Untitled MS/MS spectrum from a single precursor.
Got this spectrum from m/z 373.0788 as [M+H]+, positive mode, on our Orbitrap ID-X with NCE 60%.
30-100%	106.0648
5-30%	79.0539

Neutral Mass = 372.0715
Fragments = 106.0648 C7H8N+, 79.0539 C6H7+
Formula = C17H16N4O2S2
Groups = aniline nitrogen; benzene ring; thiophene
Smiles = Cn1c2cc([S+](C)[O-])sc2c2cnn(Cc3cccc(N)c3)c(=O)c21
